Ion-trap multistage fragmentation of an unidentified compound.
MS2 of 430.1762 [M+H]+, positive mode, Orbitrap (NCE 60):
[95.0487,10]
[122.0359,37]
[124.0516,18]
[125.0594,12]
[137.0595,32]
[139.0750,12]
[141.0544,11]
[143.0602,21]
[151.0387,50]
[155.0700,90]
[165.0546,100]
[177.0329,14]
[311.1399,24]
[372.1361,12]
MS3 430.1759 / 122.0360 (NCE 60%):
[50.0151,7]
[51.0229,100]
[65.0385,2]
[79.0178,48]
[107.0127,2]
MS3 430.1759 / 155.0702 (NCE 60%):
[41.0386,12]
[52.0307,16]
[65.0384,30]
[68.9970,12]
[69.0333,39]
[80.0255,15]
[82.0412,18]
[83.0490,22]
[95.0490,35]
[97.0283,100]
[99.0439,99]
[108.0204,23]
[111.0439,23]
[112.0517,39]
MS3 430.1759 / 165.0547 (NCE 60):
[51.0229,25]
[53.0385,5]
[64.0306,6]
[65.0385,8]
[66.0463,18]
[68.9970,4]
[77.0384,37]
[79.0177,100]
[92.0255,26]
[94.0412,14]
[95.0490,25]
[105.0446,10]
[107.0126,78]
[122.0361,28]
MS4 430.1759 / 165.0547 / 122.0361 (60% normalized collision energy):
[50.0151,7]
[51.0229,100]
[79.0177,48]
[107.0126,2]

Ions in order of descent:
C25H24N3O4+, minus C18H18N3O2 gives C7H6O2+
C25H24N3O4+, minus C16H15N3O gives C9H9O3+, minus C2H3O gives C7H6O2+
Formula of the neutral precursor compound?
C25H23N3O4
SMILES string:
Cc1cc(-n2c(C)nc3ccccc3c2=O)ccc1NC(=O)c1cc(OC)cc(OC)c1
